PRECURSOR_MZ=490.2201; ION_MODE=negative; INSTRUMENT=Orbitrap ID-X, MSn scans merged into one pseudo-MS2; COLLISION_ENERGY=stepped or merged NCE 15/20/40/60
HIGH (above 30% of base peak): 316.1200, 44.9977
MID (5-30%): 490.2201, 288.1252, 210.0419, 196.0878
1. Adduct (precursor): [M+HCOO]-
2. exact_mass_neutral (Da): 445.2226
3. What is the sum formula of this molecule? C24H27N7O2
4. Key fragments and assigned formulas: 316.1200 C18H14N5O-; 288.1252 C17H14N5-; 210.0419 C10H4N5O-
5. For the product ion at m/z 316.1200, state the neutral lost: C7H14N2O3
6. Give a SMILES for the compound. Cc1ccc(C)c(-c2cc3c4nnc(CCC(=O)N5CCC(C(N)=O)CC5)n4ccn3n2)c1
